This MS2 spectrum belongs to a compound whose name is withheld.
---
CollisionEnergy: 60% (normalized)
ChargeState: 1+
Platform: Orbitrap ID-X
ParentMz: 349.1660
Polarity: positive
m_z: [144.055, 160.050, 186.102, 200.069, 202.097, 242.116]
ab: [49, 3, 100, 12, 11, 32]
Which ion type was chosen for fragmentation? [M+H]+
Monoisotopic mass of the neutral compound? 348.1586
PRECURSOR_FORMULA: C20H21N4O2+
Identify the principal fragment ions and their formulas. 200.069 C10H8N4O+
Q: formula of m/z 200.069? C10H8N4O+
Which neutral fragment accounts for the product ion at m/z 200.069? C10H13O
What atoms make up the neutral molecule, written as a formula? C20H20N4O2
Unsaturation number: 13
Substructures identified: benzene ring; imidazole
Which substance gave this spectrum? 5-{5-[(3-METHYLPHENOXY)METHYL]-1,2,4-OXADIAZOL-3-YL}-1-PROPYL-1H-1,3-BENZODIAZOLE
Structure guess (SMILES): CCCn1cnc2cc(-c3noc(COc4cccc(C)c4)n3)ccc21
